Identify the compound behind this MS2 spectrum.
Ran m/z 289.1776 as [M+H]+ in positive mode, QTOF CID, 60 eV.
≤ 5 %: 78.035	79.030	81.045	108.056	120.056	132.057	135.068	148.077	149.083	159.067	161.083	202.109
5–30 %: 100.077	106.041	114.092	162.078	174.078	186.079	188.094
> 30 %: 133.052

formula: C14H20N6O
smiles: n1cc2c(N3CC(C)(N4CCOCC4)C3)ncnc2n1C
